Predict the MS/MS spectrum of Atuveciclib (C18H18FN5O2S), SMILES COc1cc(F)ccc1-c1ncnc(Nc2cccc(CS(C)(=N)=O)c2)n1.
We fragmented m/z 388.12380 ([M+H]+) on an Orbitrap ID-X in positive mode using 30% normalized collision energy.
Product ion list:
324.12607  0.02
310.12299  1.00 = C17H15FN4O+
309.11523  0.82 = C17H14FN4O+
292.11261  0.03
282.10446  0.05
177.04634  0.11
172.08736  0.04
168.04585  0.02
160.08746  0.02 = C9H10N3+
152.05096  0.02
150.05916  0.03
145.07634  0.09
133.07628  0.14
